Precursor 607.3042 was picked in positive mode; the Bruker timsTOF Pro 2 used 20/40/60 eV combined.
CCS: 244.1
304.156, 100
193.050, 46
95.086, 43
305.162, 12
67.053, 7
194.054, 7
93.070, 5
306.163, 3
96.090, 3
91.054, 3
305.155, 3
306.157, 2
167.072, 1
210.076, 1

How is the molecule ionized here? [2M+H]+. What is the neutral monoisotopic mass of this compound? 303.1471. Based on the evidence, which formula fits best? C17H21NO4. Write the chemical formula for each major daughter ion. 304.156 C17H22NO4+, 193.050 C10H9O4+, 95.086 C7H11+. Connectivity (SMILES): COc1cc(C(=O)NC(C2CC2)C2CC2)cc2c1OCCO2.
